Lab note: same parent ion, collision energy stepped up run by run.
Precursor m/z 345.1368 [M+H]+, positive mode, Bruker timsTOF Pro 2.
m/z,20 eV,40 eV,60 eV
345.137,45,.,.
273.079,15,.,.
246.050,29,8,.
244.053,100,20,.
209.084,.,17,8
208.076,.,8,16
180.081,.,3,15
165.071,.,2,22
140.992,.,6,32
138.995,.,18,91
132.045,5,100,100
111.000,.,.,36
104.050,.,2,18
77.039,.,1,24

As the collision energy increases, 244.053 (C14H11ClNO+) gives way to 132.045 (C8H6NO+) as the dominant ion.
fragments: 273.079 C15H14ClN2O+; 244.053 C14H11ClNO+; 208.076 C14H10NO+; 180.081 C13H10N+; 138.995 C7H4ClO+; 132.045 C8H6NO+; 111.000 C6H4Cl+; 104.050 C7H6N+
formula: C19H21ClN2O2
smiles: O=C(Nc1cccc(CNC2CCOCC2)c1)c1ccccc1Cl
